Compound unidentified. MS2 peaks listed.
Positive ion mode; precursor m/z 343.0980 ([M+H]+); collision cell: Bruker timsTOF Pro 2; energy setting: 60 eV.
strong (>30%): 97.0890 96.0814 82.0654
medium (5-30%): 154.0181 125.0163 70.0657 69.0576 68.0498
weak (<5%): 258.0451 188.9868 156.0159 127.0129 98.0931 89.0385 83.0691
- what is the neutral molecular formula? C16H20Cl2N2O2
- Annotation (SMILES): c1(Cl)ccc(Cl)cc1OCCN1CCCC1C(=O)NC1CC1
